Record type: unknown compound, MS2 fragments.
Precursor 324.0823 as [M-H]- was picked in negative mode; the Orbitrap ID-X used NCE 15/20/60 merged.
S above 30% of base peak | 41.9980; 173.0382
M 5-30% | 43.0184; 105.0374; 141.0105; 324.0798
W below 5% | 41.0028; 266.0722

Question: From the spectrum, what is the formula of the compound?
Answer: C14H16FN3O3S
Question: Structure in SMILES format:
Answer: CCOCCSc1nnc(CNC(=O)c2ccc(F)cc2)o1
